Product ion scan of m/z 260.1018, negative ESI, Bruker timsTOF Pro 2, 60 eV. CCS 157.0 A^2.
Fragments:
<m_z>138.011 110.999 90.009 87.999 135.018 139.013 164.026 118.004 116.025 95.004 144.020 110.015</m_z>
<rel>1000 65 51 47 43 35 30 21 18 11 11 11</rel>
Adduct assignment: [M-H]-. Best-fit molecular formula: C11H14F3N3O. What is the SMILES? CC1(C)CCC1NC(=O)c1nc[nH]c1C(F)(F)F.
